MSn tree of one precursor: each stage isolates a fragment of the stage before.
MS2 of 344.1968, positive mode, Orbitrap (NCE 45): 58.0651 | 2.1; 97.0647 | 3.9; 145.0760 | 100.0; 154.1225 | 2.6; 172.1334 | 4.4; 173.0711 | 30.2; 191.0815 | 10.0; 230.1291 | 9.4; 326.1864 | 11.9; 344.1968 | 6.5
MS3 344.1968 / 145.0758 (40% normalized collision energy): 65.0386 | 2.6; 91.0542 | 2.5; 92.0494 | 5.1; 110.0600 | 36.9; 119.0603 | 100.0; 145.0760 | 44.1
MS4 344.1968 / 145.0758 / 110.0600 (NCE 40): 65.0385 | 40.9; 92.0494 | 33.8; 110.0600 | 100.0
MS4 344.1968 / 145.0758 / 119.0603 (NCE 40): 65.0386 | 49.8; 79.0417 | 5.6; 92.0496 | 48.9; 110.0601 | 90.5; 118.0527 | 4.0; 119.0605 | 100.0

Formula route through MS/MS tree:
C19H26N3O3+, minus C10H17NO3 gives C9H9N2+, minus C2H2 gives C7H7N2+
Adduct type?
[M+H]+
Top-ranked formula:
C19H25N3O3
Give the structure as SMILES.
Cc1cccn2cc(CC(=O)N3CC(C)OC4(CCOCC4)C3)nc12
